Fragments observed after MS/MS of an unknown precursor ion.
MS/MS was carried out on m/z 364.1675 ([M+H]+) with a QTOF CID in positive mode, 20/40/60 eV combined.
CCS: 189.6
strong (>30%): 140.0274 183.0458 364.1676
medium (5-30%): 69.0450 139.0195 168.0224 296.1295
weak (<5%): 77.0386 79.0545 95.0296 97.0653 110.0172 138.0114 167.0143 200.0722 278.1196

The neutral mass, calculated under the [M+H]+ assumption, is 364.1675 - 1.0073 = 363.1602 Da.
Accurate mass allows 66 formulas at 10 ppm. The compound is C18H22FN3O4 (+2.2 ppm, 9 rings plus double bonds).
MS2 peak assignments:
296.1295 C15H19FNO4+, loss of C3H4N2
200.0722 C9H11FNO3+, loss of C9H12N2O
183.0458 C9H8FO3+, loss of C9H15N3O
139.0195 C7H4FO2+, loss of C11H19N3O2
69.0450 C3H5N2+, loss of C15H18FNO4
Fragment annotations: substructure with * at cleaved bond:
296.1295 *CC1CC(O)C(NC(=O)c2c(F)ccc(OC)c2OC)C1
200.0722 *NC(=O)c1c(F)ccc(OC)c1OC
183.0458 *C(=O)c1c(F)ccc(OC)c1OC
69.0450 *n1ccnc1
Structure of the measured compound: rac-6-fluoro-N-[(1R,2R)-2-hydroxy-4-[(1H-imidazol-1-yl)methyl]cyclopentyl]-2,3-dimethoxybenzamide, C18H22FN3O4, COc1ccc(F)c(C(=O)NC2CC(Cn3ccnc3)CC2O)c1OC.
Stereo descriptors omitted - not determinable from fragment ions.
